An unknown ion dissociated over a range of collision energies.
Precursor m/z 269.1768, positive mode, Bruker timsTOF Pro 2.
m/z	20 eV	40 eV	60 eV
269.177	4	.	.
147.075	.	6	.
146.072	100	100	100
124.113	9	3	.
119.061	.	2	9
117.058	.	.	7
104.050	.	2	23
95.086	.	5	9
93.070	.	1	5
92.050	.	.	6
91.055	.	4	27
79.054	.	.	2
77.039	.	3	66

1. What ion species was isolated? [M+H]+
2. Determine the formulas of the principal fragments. 146.072 C8H8N3+; 91.055 C7H7+; 77.039 C6H5+
3. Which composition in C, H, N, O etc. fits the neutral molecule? C16H20N4
4. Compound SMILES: c1ccc(-n2cnnc2CNCC2CC3CC3C2)cc1
